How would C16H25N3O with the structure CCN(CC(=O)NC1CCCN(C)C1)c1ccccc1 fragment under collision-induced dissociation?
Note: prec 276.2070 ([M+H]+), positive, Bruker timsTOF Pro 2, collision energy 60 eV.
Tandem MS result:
# Strong, above 30% of base peak
77.0396, 106.0661
# Medium, 5-30%
78.0485, 79.0553, 91.0557, 98.0971, 104.0511, 134.0976
# Weak, below 5%
70.0667, 78.0347, 85.0768, 93.0592, 96.0824, 105.0594
